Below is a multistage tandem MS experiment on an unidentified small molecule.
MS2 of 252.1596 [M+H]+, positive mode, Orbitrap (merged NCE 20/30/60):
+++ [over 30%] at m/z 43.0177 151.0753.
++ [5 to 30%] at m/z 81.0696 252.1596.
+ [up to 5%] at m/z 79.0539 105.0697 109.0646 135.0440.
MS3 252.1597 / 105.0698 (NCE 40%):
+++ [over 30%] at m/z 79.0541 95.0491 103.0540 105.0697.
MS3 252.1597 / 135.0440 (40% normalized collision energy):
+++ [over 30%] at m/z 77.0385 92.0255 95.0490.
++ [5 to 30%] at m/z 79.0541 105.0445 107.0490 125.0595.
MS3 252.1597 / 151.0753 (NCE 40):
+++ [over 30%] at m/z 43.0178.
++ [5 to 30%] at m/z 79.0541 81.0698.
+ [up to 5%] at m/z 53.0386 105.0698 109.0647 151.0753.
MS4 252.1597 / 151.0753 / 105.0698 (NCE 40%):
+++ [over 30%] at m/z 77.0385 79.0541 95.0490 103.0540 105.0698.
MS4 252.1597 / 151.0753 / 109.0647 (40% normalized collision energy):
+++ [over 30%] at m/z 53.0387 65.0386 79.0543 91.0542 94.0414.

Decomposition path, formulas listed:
C14H22NO3+, minus C6H13NO3 gives C8H9+
C14H22NO3+, minus C6H15NO gives C8H7O2+
C14H22NO3+, minus C5H11NO gives C9H11O2+, minus CH2O2 gives C8H9+
C14H22NO3+, minus C5H11NO gives C9H11O2+, minus C2H2O gives C7H9O+
Formula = C14H21NO3
Smiles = Cc1oc(C(C)C)cc1C(=O)NCC1CCCO1
